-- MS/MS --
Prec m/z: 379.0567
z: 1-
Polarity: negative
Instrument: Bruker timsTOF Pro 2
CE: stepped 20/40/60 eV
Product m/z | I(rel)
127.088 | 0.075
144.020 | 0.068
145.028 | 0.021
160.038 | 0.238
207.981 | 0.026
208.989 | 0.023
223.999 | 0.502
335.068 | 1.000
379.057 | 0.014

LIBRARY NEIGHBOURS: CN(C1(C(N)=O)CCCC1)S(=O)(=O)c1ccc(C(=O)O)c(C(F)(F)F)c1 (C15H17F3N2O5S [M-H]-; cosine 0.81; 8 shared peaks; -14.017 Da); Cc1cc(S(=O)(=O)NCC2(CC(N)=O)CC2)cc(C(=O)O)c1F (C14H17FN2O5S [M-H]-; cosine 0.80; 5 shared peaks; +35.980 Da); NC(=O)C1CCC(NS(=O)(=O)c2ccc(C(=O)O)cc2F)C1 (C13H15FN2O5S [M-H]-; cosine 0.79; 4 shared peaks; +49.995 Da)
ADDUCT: [M-H]-
FORMULA: C14H15F3N2O5S
SMILES: CC1(CNS(=O)(=O)c2ccc(C(=O)O)c(C(F)(F)F)c2)CCC(=O)N1
